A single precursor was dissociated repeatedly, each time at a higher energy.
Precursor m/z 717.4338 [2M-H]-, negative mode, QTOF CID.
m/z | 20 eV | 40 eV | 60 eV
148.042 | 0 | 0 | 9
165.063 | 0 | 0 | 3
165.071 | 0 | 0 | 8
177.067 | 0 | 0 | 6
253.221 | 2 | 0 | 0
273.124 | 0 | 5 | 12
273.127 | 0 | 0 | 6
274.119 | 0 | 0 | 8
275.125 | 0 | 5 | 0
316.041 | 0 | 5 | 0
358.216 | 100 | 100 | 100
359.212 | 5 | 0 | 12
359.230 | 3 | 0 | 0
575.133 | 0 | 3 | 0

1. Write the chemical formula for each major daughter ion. 273.124 C15H17N2O3-
2. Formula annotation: C20H29N3O3
3. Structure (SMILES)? O=C(CC1CCN(C(=O)CCc2ccc(=O)[nH]c2)CC1)NC1CCCC1
